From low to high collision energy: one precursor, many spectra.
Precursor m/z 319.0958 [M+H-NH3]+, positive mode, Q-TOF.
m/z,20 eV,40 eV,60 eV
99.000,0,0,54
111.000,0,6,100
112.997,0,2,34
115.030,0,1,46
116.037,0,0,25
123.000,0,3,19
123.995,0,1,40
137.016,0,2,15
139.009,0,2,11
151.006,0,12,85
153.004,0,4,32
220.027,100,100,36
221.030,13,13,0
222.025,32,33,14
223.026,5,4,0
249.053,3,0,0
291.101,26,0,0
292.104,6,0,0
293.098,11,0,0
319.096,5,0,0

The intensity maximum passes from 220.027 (C10H7ClN3O+) at low energy to 111.000 (C6H4Cl+) at high energy.
Question: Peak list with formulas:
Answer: 291.101 C14H16ClN4O+; 220.027 C10H7ClN3O+; 111.000 C6H4Cl+
Question: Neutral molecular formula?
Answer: C15H18ClN5O2
Question: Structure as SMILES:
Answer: Cc1nn(-c2cccc(Cl)c2)nc1C(=O)N(CC(N)=O)C(C)C
Question: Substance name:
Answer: 2-{1-[2-(3-chlorophenyl)-5-methyl-2H-1,2,3-triazol-4-yl]-N-(propan-2-yl)formamido}acetamide
